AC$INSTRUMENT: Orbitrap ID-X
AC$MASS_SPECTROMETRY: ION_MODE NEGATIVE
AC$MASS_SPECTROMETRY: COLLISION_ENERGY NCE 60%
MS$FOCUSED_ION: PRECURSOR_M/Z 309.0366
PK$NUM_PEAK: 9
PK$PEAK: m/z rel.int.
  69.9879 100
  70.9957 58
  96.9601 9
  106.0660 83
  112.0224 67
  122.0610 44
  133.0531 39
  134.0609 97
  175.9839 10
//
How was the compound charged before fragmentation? [M-H]-. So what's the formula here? C13H14N2O3S2. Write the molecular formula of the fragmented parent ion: C13H13N2O3S2-. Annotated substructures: aniline nitrogen; sulfonamide; benzene ring; thiazole. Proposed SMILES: Cc1nc(C)c(S(=O)(=O)Nc2ccc3c(c2)COC3)s1.
